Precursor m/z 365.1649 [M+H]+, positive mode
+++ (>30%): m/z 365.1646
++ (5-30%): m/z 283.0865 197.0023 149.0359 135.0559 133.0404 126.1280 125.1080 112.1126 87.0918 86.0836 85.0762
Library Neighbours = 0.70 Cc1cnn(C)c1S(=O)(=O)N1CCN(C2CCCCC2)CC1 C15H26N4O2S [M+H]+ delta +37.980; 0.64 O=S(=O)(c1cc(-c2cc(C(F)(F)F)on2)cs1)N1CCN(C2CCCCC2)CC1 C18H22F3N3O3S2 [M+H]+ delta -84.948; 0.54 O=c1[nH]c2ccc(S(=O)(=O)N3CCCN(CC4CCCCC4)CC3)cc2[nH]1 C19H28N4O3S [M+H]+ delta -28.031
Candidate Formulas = C17H21F5N2O (+0.6 ppm), C17H24N4O3S (+2.0 ppm), C17H24F4N2S (-5.5 ppm), C17H29FO3S2 (+9.4 ppm); 77 CHNOPSFCl formulas within 10 ppm
Formula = C17H24N4O3S
Precursor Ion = C17H25N4O3S+
Rdbe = 8
Smiles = O=c1[nH]c2ccc(S(=O)(=O)N3CCN(C4CCCCC4)CC3)cc2[nH]1
Instrument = Bruker timsTOF Pro 2
Collision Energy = stepped 20/40/60 eV
Ccs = 189.6
